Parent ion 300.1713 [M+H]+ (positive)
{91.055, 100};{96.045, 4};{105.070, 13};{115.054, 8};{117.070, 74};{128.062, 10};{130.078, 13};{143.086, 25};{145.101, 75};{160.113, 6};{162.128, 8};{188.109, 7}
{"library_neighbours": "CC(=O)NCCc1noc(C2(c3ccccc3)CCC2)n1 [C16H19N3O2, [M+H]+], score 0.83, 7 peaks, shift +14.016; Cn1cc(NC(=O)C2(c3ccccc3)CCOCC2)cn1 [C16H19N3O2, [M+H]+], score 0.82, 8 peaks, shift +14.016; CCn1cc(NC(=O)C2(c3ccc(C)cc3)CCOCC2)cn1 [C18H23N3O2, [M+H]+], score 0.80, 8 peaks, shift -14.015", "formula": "C17H21N3O2", "precursor_ion": "C17H22N3O2+", "fragments": "145.101 C11H13+, 143.086 C11H11+, 117.070 C9H9+, 105.070 C8H9+, 91.055 C7H7+", "rdbe": "9", "groups": "urea, benzene ring, pyrrolidine", "smiles": "Cc1cc(CNC(=O)N2CCC(Cc3ccccc3)C2)no1", "instrument": "Bruker timsTOF Pro 2", "collision_energy": "40 eV", "ccs": "171.9"}
